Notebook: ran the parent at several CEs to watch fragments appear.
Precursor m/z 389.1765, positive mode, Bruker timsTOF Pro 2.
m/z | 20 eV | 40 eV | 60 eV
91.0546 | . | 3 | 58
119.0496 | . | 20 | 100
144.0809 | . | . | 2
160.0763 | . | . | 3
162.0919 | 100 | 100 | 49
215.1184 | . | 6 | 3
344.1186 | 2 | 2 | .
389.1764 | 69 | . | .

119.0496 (C8H7O+) becomes the base peak at high energy, while 162.0919 (C10H12NO+) holds that role at low energy.
ADDUCT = [M+H]+
FRAGMENTS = 162.0919 C10H12NO+; 119.0496 C8H7O+; 91.0546 C7H7+
FORMULA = C18H24N6O2S
SMILES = CN(C)Cc1ccccc1C(=O)N1CCN(CC(=O)Nc2nncs2)CC1
